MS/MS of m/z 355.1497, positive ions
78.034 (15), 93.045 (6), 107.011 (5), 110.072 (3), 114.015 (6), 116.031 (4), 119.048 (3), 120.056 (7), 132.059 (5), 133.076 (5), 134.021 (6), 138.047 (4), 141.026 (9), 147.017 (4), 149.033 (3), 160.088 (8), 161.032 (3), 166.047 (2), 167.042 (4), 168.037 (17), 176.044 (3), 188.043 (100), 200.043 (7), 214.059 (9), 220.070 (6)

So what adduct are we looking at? [M+H]+. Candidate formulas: C12H18F4N6O2 (-0.9 ppm), C15H17F3N6O (+2.3 ppm), C14H21F3N2O5 (+6.1 ppm), C22H23FOS (-8.3 ppm), C15H23N4O4P (-9.2 ppm); 75 CHNOPSFCl formulas within 10 ppm. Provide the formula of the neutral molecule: C15H17F3N6O. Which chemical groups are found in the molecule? methoxy; pyrrolidine; trifluoromethyl. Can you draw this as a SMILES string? COC1CC(c2nc(C3CC3)n[nH]2)N(c2ccc(C(F)(F)F)nn2)C1. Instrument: Bruker timsTOF Pro 2. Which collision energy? 60 eV. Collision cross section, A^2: 178.4.
